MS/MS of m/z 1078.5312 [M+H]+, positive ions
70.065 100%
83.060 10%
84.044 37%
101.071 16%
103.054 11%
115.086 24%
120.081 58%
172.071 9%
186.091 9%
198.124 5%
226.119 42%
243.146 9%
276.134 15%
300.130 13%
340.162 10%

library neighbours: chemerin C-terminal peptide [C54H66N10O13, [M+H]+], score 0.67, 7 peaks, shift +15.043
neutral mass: 1077.5243
formula: C50H71N13O14
precursor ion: C50H72N13O14+
fragments: 276.134 C14H18N3O3+; 120.081 C8H10N+; 103.054 C8H7+; 70.065 C4H8N+
rdbe: 22
name: Nucleoprotein (396-404)
smiles: O=C(NC(CCC(N)=O)C(=O)N1CCCC1C(=O)NC(CCC(N)=O)C(=O)NC(CC(N)=O)C(=O)NCC(=O)NC(CCC(N)=O)C(=O)NC(Cc1ccccc1)C(=O)NC(C(=O)O)C(C)CC)C(N)Cc1ccccc1
instrument: Orbitrap ID-X, MSn scans merged into one pseudo-MS2
collision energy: stepped or merged NCE 20/30/40/60
